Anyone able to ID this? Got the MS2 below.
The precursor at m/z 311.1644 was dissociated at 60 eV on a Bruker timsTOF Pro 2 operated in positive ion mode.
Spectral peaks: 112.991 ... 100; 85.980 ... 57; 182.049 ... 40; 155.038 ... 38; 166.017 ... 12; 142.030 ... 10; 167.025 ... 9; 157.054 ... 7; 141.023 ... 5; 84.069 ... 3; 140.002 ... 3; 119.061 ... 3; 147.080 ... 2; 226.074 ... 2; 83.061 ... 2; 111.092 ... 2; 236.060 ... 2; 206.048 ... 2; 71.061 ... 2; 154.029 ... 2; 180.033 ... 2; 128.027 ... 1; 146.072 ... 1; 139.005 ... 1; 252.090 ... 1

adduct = [M+H]+
neutral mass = 310.1560
precursor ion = C15H24ClN4O+
fragments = 182.049 C8H9ClN3+; 166.017 C7H5ClN3+; 157.054 C7H10ClN2+; 155.038 C7H8ClN2+; 141.023 C6H6ClN2+; 112.991 C4H2ClN2+
formula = C15H23ClN4O
rdbe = 6
groups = amide; tertiary amine; piperazine; pyrimidine; aryl chloride
smiles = C(C)(C)N1CCN(C(=O)c2nc(C(C)C)ncc2Cl)CC1
